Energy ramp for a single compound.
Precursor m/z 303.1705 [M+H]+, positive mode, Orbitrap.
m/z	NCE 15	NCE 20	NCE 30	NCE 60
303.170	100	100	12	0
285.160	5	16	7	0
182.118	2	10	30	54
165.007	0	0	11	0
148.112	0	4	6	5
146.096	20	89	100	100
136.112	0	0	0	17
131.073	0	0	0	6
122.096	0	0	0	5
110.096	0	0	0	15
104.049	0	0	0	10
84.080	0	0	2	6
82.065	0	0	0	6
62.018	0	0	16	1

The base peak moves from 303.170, C17H23N2O3+, at the lowest energy to 146.096, C10H12N+, at the highest.
{"fragments": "285.160 C17H21N2O2+; 182.118 C10H16NO2+; 146.096 C10H12N+; 136.112 C9H14N+; 110.096 C7H12N+", "formula": "C17H22N2O3", "smiles": "O=C(O)C1CCCN(C2CCCN(c3ccccc3)C2=O)C1"}
